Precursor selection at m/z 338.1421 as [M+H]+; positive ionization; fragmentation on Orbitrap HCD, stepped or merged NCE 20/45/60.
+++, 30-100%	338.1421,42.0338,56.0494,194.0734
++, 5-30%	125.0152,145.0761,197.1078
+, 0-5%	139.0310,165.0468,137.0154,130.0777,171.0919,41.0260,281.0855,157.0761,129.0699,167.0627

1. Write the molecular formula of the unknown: C20H20ClN3
2. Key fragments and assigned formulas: 194.0734 C11H13ClN+; 56.0494 C3H6N+; 42.0338 C2H4N+
3. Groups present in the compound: secondary amine; benzene ring; piperidine; pyrazole; aryl chloride
4. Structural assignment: c1cc(-c2cn[nH]c2)ccc1C1(c2ccc(Cl)cc2)CCNCC1
